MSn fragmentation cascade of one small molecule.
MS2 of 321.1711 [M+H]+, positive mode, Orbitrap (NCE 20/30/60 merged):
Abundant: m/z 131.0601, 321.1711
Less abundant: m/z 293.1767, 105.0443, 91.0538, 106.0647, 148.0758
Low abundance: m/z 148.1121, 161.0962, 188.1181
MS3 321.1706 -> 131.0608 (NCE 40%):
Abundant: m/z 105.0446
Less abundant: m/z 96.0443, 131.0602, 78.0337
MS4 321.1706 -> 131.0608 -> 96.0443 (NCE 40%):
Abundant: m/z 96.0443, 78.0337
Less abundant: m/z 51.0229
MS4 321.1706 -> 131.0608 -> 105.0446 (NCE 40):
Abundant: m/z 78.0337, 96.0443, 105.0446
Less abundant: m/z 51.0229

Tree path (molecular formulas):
C19H21N4O+ -(C11H14N2O)-> C8H7N2+ -(C2H2)-> C6H5N2+
1. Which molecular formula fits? C19H20N4O
2. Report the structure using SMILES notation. O=C1CN(Cc2cn3ccccc3n2)CCN1Cc1ccccc1
